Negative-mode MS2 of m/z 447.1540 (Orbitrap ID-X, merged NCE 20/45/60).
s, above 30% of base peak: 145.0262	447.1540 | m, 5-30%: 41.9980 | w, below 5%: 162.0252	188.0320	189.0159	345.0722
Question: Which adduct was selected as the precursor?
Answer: [M-H]-
Question: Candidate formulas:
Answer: C16H32O12S (-0.4 ppm), C23H23F3N2O4 (+0.6 ppm), C17H29Cl2F3N4O2 (-1.5 ppm), C10H26Cl2F4N10O (+1.9 ppm), C25H24N2O6 (-4.8 ppm); 124 CHNOPSFCl formulas within 5 ppm
Question: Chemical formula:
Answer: C23H23F3N2O4
Question: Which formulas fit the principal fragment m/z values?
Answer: 41.9980 CNO-
Question: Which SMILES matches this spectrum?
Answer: CC1(C(=O)NCc2ccc3c(c2)OCO3)CCN(C(=O)c2ccccc2C(F)(F)F)CC1
Question: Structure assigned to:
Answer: N-[(2H-1,3-BENZODIOXOL-5-YL)METHYL]-4-METHYL-1-[2-(TRIFLUOROMETHYL)BENZOYL]PIPERIDINE-4-CARBOXAMIDE
